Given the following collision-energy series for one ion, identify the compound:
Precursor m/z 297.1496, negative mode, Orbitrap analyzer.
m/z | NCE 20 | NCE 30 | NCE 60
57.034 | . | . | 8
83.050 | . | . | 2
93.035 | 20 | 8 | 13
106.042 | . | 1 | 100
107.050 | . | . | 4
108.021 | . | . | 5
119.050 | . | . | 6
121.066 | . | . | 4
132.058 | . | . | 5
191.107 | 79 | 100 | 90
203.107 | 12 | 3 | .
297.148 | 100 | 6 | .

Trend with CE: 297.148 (C19H21O3-) dominant early, 106.042 (C7H6O-) dominant late.
{"adduct": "[M-H]-", "fragments": "203.107 C13H15O2-, 191.107 C12H15O2-, 106.042 C7H6O-, 93.035 C6H5O-", "formula": "C19H22O3", "class": "Linear diarylheptanoids", "smiles": "C(CCc1ccc(O)cc1)CC(=O)CCc1ccc(O)cc1", "name": "Acerogenin G", "reported_from": "Parthenocissus tricuspidata, Curcuma kwangsiensis, Acer maximowiczianum"}
